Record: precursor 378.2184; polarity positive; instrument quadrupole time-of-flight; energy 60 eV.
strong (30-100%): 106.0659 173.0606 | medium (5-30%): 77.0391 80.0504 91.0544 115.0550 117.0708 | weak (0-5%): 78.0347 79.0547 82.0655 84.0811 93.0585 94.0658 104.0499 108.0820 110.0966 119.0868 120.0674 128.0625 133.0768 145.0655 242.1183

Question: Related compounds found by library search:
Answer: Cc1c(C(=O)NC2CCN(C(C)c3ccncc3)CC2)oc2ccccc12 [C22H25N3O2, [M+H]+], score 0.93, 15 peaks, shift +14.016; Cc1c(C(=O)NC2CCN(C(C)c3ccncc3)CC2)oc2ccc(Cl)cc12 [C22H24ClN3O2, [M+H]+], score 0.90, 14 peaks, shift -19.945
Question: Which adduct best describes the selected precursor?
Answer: [M+H]+
Question: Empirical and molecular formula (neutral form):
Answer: C23H27N3O2
Question: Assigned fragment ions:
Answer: 173.0606 C11H9O2+, 117.0708 C9H9+, 115.0550 C9H7+, 106.0659 C7H8N+, 91.0544 C7H7+, 80.0504 C5H6N+, 78.0347 C5H4N+, 77.0391 C6H5+
Question: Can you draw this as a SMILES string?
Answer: Cc1c(C(=O)NC2CCN(C(C)c3ccncc3)CC2)oc2c(C)cccc12
Question: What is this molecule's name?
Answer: 3,7-dimethyl-N-{1-[1-(pyridin-4-yl)ethyl]piperidin-4-yl}-1-benzofuran-2-carboxamide
